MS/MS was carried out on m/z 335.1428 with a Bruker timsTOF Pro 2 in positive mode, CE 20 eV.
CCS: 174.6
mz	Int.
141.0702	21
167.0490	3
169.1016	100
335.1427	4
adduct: [M+H]+
neutral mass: 334.1351
formula: C17H22N2O3S
precursor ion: C17H23N2O3S+
fragments: 169.1016 C13H13+; 141.0702 C11H9+
smiles: CC(Cc1ccc2ccccc2c1)NC(=O)CS(=O)(=O)N(C)C
